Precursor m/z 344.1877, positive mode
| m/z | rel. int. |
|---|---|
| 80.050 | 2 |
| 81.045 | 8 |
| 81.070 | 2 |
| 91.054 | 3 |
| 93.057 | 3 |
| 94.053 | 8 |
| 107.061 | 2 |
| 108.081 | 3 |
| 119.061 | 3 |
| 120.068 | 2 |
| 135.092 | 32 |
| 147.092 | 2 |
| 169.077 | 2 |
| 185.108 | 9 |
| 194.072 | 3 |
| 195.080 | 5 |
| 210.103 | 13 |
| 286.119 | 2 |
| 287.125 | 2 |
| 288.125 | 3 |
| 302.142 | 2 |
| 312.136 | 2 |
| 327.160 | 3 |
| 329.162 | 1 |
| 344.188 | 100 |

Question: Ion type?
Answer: [M+H]+
Question: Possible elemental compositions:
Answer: C14H27F2NO6 (-0.6 ppm), C21H21N5 (+2.1 ppm), C20H26ClN3 (-3.2 ppm), C15H23F2N5O2 (-4.5 ppm), C11H27FN5O4P (+5.7 ppm); 37 CHNOPSFCl formulas within 10 ppm
Question: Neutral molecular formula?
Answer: C21H21N5
Question: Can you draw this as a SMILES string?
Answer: Cc1cc(C)c2ncc(C#N)c(N3CCc4c(ncn4C4CC4)C3)c2c1
Question: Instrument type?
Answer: Bruker timsTOF Pro 2
Question: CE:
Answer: stepped 20/40/60 eV
Question: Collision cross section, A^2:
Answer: 185.8
